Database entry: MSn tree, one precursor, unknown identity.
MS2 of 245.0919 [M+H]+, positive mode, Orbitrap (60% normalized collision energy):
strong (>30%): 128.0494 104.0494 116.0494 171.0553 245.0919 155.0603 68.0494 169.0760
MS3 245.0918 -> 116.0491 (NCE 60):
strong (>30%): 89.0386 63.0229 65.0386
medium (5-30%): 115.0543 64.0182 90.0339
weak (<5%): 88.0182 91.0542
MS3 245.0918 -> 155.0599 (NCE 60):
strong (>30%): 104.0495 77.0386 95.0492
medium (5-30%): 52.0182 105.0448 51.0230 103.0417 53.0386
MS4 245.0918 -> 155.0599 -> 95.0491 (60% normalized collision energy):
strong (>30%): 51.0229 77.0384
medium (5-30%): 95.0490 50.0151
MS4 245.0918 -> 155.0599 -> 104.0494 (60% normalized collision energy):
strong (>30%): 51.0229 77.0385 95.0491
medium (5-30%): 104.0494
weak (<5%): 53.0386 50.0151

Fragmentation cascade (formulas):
C13H13N2O3+ -(C3H6O3)-> C10H7N2+ -(C3HN)-> C7H6N+
{"formula": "C13H12N2O3", "smiles": "O=C(O)c1nc(-c2ccccc2)n2c1COCC2"}
